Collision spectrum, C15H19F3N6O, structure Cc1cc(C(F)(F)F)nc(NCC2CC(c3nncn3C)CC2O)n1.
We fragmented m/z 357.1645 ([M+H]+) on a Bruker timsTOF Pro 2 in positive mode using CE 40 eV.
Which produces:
x = [77.0392, 79.0548, 84.0563, 94.0658, 134.0719, 146.0721, 147.0797, 149.0951, 150.1030, 162.1032, 178.0595, 190.0591, 339.1545]
int = [2, 6, 12, 2, 3, 4, 16, 2, 8, 100, 4, 39, 7]
label = ["", "C6H7+", "C3H6N3+", "", "", "", "", "", "C8H12N3+", "", "C6H7F3N3+", "C7H7F3N3+", "C15H18F3N6+"]
Ion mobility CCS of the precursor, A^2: 182.9
